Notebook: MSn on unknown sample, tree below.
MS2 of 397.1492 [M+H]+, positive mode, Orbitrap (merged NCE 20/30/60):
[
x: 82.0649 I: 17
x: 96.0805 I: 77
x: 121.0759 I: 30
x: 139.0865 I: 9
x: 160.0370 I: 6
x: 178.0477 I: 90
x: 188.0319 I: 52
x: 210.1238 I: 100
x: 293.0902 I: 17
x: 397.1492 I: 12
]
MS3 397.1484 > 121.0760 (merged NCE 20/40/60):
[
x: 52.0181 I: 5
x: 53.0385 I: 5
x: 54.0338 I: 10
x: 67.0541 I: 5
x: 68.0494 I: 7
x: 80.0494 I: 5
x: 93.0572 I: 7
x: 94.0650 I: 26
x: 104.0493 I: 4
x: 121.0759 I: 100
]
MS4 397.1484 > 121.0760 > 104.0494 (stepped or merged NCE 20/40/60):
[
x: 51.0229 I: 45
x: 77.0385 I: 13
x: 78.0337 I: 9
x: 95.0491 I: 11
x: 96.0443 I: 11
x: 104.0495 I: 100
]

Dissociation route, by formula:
C18H20F3N4O3+ -(C11H11F3N2O3)-> C7H9N2+ -(H3N)-> C7H6N+
Which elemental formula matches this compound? C18H19F3N4O3. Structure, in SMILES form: COCc1nnc(C23CCC2CCN3C(=O)Cc2cc(C(F)(F)F)ccn2)o1.
